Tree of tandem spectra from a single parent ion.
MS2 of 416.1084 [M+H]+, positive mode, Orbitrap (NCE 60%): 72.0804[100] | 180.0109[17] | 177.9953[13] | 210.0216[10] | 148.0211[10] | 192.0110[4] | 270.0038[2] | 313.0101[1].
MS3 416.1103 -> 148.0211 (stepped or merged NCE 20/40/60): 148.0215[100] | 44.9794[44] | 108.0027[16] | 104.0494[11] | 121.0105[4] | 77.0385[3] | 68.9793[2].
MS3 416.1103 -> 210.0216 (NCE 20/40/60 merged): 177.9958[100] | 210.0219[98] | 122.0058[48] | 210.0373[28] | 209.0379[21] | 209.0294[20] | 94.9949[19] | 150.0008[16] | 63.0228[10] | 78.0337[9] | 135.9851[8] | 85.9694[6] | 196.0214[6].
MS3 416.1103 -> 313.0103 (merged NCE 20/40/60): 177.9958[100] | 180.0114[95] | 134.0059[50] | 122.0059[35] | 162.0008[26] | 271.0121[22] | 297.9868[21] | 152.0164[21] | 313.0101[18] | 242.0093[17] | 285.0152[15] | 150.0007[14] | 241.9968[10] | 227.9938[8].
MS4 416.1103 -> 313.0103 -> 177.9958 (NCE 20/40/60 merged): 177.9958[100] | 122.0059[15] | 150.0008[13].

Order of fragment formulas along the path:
C20H22N3O3S2+ -(C12H16N2O3S)-> C8H6NS+
C20H22N3O3S2+ -(C11H14N2S)-> C9H8NO3S+
C20H22N3O3S2+ -(C5H13NO)-> C15H9N2O2S2+ -(C7H5NS)-> C8H4NO2S+
FORMULA: C20H21N3O3S2
SMILES: O=C(OC)c1c(NC(=O)c2nc3ccccc3s2)sc2c1CCN(C(C)C)C2
